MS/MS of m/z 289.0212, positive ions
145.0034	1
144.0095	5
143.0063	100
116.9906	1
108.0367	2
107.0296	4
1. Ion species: [M+H]+
2. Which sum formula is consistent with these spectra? C11H10ClFN2O2S
3. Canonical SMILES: O=S(C)(=O)c1nccn1Cc1ccc(F)c(Cl)c1
4. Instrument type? Bruker timsTOF Pro 2
5. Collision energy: 40 eV
6. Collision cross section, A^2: 160.2
